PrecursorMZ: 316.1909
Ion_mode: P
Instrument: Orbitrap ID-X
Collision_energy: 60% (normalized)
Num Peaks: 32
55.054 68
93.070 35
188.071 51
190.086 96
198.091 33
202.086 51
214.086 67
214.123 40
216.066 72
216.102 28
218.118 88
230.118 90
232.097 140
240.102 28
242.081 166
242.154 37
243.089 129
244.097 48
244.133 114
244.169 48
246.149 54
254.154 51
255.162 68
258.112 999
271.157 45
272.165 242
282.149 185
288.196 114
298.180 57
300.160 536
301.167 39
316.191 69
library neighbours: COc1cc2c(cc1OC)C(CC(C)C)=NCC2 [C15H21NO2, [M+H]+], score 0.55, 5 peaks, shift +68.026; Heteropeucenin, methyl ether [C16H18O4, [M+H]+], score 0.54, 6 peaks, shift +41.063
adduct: [M+H]+
candidate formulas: C19H25NO3 (+0.6 ppm), C14H28F3NOS (-2.4 ppm), C13H26N5O2P (+3.8 ppm); 11 CHNOPSFCl formulas within 5 ppm
formula: C19H25NO3
precursor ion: C19H26NO3+
fragments: 300.160 C18H22NO3+, 288.196 C18H26NO2+, 282.149 C18H20NO2+, 272.165 C17H22NO2+, 258.112 C15H16NO3+, 244.133 C15H18NO2+, 243.089 C14H13NO3+, 232.097 C13H14NO3+
smiles: C(C)(C)CC1CN2CCc3cc(OC)c(OC)cc3C2=CC1=O
